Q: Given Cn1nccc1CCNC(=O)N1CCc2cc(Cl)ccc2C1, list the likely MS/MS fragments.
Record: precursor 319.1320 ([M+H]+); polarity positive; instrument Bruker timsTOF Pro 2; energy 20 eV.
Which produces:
[109.077, 216] = C6H9N2+
[151.032, 55] = C9H8Cl+
[152.083, 188] = C7H10N3O+
[168.058, 412] = C9H11ClN+
[176.027, 27] = C10H7ClN+
[194.038, 999] = C10H9ClNO+
[211.065, 43] = C10H12ClN2O+
[319.133, 823] = C16H20ClN4O+
CCS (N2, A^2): 170.3
